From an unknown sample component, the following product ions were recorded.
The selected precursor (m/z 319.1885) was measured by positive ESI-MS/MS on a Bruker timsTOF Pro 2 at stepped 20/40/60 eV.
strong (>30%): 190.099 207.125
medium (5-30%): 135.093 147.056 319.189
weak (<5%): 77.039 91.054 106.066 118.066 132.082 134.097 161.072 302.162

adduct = [M+H]+
formula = C15H22N6O2
smiles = CC(C)c1noc(CN2CCCC(c3cc(C(N)=O)[nH]n3)C2)n1
name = 3-(1-{[3-(propan-2-yl)-1,2,4-oxadiazol-5-yl]methyl}piperidin-3-yl)-1H-pyrazole-5-carboxamide
